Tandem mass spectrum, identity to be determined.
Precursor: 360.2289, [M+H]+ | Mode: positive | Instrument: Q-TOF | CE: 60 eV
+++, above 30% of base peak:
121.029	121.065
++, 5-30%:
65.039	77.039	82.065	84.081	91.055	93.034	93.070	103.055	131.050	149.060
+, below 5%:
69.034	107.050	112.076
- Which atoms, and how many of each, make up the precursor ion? C20H30N3O3+
- Peak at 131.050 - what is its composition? C9H7O+
- Provide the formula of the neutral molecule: C20H29N3O3
- SMILES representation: CCOc1ccccc1C(=O)NCC1(NC(=O)C2CCN(C)C2)CCC1
